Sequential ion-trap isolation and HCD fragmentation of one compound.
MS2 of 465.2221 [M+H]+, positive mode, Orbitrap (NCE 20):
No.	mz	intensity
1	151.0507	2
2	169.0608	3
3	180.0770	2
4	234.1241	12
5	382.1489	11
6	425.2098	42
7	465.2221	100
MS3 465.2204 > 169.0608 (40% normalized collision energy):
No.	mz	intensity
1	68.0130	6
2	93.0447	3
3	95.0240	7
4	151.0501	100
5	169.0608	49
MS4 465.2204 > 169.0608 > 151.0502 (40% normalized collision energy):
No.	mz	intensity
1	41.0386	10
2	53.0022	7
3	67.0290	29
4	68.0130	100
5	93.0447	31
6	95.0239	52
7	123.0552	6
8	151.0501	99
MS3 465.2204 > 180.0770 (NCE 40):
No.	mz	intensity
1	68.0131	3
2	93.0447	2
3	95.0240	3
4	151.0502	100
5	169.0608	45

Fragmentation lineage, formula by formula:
C22H28F3N6O2+ -(C14H18F3N3)-> C8H10N3O2+
Elemental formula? C22H27F3N6O2. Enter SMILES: O=C(c1cc2n(n1)CCCO2)N1CCC(N2CCN(c3ccc(C(F)(F)F)cn3)CC2)CC1.
